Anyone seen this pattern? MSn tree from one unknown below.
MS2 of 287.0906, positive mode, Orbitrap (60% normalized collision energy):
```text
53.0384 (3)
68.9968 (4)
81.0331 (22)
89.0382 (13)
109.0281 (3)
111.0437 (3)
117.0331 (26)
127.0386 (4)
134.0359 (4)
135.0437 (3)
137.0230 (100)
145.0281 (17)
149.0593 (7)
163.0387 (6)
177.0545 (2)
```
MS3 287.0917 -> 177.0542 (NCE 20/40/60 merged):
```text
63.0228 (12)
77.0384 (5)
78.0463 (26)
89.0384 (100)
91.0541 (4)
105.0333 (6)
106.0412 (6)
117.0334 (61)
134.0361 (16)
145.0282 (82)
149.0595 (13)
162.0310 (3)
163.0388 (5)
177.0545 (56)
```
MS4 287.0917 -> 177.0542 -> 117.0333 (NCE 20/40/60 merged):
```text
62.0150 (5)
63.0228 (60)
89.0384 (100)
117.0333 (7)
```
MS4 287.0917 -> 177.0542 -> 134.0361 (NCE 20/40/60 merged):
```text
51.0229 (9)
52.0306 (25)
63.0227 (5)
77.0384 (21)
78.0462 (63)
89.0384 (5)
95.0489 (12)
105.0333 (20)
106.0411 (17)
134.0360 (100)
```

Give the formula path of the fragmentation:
C16H15O5+ -(C6H6O2)-> C10H9O3+ -(C2H4O2)-> C8H5O+
C16H15O5+ -(C6H6O2)-> C10H9O3+ -(C2H3O)-> C8H6O2+
adduct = [M+H]+
formula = C16H14O5
smiles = COc1cc(C=CC(=O)c2ccc(O)cc2O)ccc1O
name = Homobutein
main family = Fabaceae
